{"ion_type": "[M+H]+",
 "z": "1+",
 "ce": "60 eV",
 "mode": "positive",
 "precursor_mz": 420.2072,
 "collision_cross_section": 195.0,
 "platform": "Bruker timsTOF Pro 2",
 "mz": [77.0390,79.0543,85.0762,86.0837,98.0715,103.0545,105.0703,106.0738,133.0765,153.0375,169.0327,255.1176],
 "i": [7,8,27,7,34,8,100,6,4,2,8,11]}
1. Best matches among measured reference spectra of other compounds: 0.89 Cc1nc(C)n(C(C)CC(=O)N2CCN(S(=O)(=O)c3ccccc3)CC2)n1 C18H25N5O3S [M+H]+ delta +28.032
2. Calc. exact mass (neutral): 419.1991
3. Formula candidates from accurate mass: C20H29N5O3S (+1.9 ppm), C18H31FN3O5P (+3.3 ppm), C14H30N9O2PS (+4.4 ppm), C24H31ClFNO2 (-6.7 ppm), C12H28F3N9O2S (-9.4 ppm); 108 CHNOPSFCl formulas within 10 ppm
4. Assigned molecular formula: C20H29N5O3S
5. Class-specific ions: 77.0390 = phenyl
6. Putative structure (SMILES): Cc1nc(C)n(C(C)CC(=O)N2CCN(S(=O)(=O)c3ccc(C)c(C)c3)CC2)n1
